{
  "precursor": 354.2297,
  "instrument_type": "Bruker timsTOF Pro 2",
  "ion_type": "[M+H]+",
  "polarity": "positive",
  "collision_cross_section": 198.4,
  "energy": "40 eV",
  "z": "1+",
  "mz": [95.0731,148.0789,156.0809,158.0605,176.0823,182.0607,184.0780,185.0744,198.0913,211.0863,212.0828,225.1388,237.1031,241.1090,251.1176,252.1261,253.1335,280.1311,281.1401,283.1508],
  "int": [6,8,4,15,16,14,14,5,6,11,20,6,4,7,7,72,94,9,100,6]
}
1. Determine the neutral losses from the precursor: C4H11N (diethylamine) to 281.1401
2. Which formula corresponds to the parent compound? C20H27N5O
3. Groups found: amide, tertiary amine, aniline nitrogen, benzene ring, pyrrolidine
4. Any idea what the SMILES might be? CCN(CC)Cc1cccc(NC(=O)c2ccc(N3CCCC3)nn2)c1
